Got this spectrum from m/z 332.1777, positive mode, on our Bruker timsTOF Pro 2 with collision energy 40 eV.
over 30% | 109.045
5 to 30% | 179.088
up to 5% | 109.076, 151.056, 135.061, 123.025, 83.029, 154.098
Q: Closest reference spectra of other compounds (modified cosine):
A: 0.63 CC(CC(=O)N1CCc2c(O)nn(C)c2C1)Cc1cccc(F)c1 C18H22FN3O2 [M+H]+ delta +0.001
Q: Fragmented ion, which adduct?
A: [M+H]+
Q: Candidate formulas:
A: C20H26ClNO (+0.4 ppm), C18H22FN3O2 (+2.5 ppm), C13H22F5N3O (+6.4 ppm), C15H23F6N (-9.2 ppm); 38 CHNOPSFCl formulas within 10 ppm
Q: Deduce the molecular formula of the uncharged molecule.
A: C18H22FN3O2
Q: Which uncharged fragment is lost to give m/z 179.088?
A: C7H11N3O
Q: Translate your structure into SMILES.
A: Cc1cc(C)n(CC(=O)NC(c2ccc(F)cc2)C2CCCO2)n1
